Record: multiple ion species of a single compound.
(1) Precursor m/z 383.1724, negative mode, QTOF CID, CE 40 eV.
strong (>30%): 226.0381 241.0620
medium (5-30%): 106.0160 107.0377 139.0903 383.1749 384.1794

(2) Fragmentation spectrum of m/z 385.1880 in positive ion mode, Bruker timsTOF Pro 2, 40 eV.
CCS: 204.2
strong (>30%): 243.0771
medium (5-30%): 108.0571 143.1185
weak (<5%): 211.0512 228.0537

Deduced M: 384.1797 from 383.1724 as [M-H]-; 384.1807 from 385.1880 as [M+H]+.
{"formula": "C20H24N4O4", "fragments": "from the [M-H]- precursor, 241.0620 C13H9N2O3-", "smiles": "COc1ccc(Oc2ccc(NC(=O)N3CCN4CCOCC4C3)cn2)cc1"}
